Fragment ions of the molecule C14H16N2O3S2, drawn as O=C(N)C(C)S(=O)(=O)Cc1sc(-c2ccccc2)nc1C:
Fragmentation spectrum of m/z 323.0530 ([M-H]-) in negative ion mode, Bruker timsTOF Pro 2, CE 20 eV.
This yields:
large (over 30%): 116.988	134.999 | medium (5 to 30%): 84.045	174.037	323.052
